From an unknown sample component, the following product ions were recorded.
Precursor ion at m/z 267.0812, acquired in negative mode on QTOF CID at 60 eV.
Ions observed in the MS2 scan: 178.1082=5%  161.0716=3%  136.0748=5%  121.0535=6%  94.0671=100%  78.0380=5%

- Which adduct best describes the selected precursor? [M-H]-
- Give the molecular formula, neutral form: C12H16N2O3S
- Identify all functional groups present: carboxylic acid; amide; thioether
- What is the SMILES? Cc1ccc(C(=O)NC2(C(=O)O)CCSC2)n1C
